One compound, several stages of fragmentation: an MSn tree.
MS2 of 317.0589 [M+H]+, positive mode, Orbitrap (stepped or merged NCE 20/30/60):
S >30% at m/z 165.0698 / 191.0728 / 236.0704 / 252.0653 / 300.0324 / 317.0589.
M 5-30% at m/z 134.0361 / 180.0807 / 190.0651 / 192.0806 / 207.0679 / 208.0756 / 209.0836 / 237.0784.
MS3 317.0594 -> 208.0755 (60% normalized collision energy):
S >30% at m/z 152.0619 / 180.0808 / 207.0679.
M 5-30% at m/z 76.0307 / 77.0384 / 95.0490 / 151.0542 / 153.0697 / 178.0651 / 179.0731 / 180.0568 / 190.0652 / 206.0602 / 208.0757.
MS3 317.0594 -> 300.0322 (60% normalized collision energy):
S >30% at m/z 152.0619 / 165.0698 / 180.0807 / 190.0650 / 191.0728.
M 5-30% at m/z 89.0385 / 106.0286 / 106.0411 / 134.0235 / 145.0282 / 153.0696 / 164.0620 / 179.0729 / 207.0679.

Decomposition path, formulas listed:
C15H13N2O4S+ -(CH3NO3S)-> C14H10NO+
C15H13N2O4S+ -(H3N)-> C15H10NO4S+
Formula: C15H12N2O4S
Smiles: NS(=O)(=O)c1ccc(Nc2cc(=O)oc3ccccc23)cc1
